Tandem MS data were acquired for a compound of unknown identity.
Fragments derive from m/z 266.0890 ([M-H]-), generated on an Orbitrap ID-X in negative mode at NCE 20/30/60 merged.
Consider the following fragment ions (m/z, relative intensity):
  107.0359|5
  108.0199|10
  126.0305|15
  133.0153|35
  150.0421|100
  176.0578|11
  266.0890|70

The [M-H]- assignment implies a neutral mass of 266.0890 + 1.0073 = 267.0963 Da.
The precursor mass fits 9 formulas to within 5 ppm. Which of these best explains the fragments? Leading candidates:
C10H21NO3S2 0.0 ppm, 20%
C8H15F2N5OS -1.0 ppm, 9%
C10H13N5O4 -1.8 ppm, 100%
C9H17NO8 +3.2 ppm, 0%
C11H14FN5S +3.3 ppm, 3%
Fragment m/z 107.0359 (C4H3N4-) is derivable from C10H13N5O4 only; C10H21NO3S2 lacks the atoms for it.
Fragment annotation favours C10H13N5O4, with a -1.8 ppm error and RDBE of 7.
Breaking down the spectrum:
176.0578 C7H6N5O-, loss of C3H6O3
150.0421 C5H4N5O-, loss of C5H8O3
133.0153 C5HN4O-, loss of C5H11NO3
107.0359 C4H3N4-, loss of C6H9NO4
Name: Deoxyguanosine; Formula: C10H13N5O4; SMILES: Nc1nc(=O)c2ncn(C3CC(O)C(CO)O3)c2[nH]1
Positional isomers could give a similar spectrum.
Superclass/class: Purine 2-deoxyribonucleosides
